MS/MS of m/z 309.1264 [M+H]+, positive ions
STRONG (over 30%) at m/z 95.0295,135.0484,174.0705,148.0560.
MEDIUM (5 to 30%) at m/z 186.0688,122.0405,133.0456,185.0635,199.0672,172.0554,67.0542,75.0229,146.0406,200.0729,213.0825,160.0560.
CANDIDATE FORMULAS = C10H21ClN6OS (+1.7 ppm), C16H13FN6 (+1.8 ppm), C15H17FN2O4 (+6.1 ppm); 43 CHNOPSFCl formulas within 10 ppm
FORMULA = C16H13FN6
RDBE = 13
SMILES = N#Cc1ncn(Cc2nn(-c3ccc(F)cc3)c3c2CCC3)n1
NAME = 1-{[1-(4-fluorophenyl)-1H,4H,5H,6H-cyclopenta[c]pyrazol-3-yl]methyl}-1H-1,2,4-triazole-3-carbonitrile
INSTRUMENT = Bruker timsTOF Pro 2
COLLISION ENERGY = 60 eV
CCS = 175.7
